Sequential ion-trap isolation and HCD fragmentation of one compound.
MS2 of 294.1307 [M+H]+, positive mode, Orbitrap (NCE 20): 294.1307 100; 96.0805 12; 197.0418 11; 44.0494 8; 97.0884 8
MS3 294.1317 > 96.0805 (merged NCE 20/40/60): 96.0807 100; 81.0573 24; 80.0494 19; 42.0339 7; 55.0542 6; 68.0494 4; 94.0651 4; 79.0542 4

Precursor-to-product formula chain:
C19H20NS+ -(C13H10S)-> C6H10N+
- Molecular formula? C19H19NS
- SMILES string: CN1CCC(=C2c3ccccc3Sc3ccccc32)CC1
- What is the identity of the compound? pimethixene
